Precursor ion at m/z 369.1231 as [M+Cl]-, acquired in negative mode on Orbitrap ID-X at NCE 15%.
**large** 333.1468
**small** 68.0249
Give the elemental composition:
C18H18N6O
Molecular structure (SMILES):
Cc1ncc(C(=O)Nc2ccc(Cn3cncn3)cc2)c(C2CC2)n1
